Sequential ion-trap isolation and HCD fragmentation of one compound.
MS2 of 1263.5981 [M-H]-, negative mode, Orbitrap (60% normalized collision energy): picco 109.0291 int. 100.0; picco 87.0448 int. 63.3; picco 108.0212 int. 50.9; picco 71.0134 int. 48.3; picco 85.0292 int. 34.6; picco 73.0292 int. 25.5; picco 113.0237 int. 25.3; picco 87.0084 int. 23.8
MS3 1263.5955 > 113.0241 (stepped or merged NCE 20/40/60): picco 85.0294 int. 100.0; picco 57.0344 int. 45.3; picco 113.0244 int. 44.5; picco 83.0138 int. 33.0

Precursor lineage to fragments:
C60H95O28- -(C55H90O25)-> C5H5O3-
FORMULA	C60H96O28
CLASS	Terpene glycosides
SMILES	CC(=O)OC1C(OC(=O)C(C)C)C2(CO)C(CC1(C)C)C1=CCC3C4(C)CCC(OC5OC(C)C(OC6OC(C(=O)O)C(O)C(OC7OC(CO)C(O)C(O)C7OC7OC(CO)C(O)C(O)C7O)C6O)C(O)C5O)C(C)(C)C4CCC3(C)C1(C)C(O)C2O
